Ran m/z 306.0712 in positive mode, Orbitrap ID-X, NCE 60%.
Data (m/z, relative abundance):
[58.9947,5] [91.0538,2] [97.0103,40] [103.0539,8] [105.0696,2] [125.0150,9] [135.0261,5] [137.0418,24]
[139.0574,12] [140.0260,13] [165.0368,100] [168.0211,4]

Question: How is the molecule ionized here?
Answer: [M+H]+
Question: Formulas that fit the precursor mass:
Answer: C16H16ClNOS (-0.6 ppm), C12H6F3N7 (+0.8 ppm), C8H11F4N3O5 (+1.4 ppm), C11H16ClF4NS (+3.6 ppm), C13H17ClFNO2S (-4.4 ppm); 25 CHNOPSFCl formulas within 5 ppm
Question: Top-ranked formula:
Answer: C16H16ClNOS
Question: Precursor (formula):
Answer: C16H17ClNOS+
Question: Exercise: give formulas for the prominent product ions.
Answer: 165.0368 C9H9OS+; 140.0260 C7H7ClN+; 139.0574 C8H11S+; 137.0418 C8H9S+; 97.0103 C5H5S+
Question: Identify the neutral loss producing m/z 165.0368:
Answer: C7H8ClN
Question: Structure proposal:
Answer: Cc1ccc(Cl)cc1NC(=O)c1csc2c1CCCC2
